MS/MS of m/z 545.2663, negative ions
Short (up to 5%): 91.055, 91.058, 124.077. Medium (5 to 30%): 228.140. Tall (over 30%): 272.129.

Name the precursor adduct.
[2M-H]-
Q: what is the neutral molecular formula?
C16H19NO3
Fragment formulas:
272.129 C16H18NO3-, 228.140 C15H18NO-, 124.077 C7H10NO-
Q: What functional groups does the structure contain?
carboxylic acid; amide; benzene ring
SMILES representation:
O=C(O)c1cccc(CCNC(=O)C2CC2C2CC2)c1
Instrument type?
Bruker timsTOF Pro 2
Which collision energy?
40 eV
Collision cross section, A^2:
230.0
